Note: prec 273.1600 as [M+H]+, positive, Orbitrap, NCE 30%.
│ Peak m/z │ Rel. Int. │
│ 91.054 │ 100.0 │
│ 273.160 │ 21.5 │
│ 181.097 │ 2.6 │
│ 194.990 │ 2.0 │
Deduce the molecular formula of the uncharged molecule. C16H20N2O2
Connectivity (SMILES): C1(=O)CC2(CCN(Cc3ccccc3)CC2)CC(=O)N1
